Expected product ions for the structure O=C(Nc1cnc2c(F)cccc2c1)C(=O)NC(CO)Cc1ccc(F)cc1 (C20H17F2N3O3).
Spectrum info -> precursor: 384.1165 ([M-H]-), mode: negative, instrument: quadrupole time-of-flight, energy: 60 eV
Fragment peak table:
	114.035 0.04
	134.041 0.44
	159.036 0.04
	161.052 1.00
Collision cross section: 194.4
